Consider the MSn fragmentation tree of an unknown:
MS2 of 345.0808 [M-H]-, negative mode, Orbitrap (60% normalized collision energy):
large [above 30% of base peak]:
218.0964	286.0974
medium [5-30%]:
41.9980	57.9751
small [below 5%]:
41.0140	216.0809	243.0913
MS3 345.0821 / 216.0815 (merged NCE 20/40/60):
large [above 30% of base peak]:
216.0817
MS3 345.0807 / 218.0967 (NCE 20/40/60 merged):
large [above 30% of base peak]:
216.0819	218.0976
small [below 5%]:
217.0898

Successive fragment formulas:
C19H13N4OS-, minus C3H3N3OS gives C16H10N-
C19H13N4OS-, minus C3HN3OS gives C16H12N-
Question: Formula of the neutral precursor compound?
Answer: C19H14N4OS
Question: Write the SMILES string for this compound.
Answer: Cc1ccccc1-c1cc(C(=O)Nc2nncs2)c2ccccc2n1
